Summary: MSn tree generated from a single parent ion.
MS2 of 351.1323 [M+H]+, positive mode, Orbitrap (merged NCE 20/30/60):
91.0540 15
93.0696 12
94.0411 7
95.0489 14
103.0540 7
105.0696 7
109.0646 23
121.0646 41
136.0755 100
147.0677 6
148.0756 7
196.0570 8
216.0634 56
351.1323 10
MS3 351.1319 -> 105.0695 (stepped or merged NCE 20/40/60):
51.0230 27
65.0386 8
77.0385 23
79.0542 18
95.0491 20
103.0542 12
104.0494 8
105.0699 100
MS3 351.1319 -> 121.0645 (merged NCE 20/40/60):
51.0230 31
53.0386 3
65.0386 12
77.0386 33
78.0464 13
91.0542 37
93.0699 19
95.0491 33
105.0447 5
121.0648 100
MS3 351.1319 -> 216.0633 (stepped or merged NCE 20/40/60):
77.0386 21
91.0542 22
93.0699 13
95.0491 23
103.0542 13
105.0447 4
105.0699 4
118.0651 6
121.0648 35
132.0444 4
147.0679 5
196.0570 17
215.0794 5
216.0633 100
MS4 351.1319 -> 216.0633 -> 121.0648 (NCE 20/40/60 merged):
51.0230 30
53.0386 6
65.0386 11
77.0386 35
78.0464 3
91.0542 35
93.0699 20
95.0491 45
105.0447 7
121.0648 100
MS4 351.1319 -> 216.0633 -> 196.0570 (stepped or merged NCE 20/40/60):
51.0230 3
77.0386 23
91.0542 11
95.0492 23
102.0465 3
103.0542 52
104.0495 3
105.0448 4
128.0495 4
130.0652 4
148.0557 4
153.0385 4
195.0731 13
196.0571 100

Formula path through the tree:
C18H18F3N2O2+ -(C10H9F3N2O2)-> C8H9+
C18H18F3N2O2+ -(C8H9NO)-> C10H9F3NO+ -(FH)-> C10H8F2NO+
FORMULA: C18H17F3N2O2
CLASS: Anilides
SMILES: COc1cccc(C=NN(C(=O)C(F)(F)F)c2ccc(C)cc2C)c1
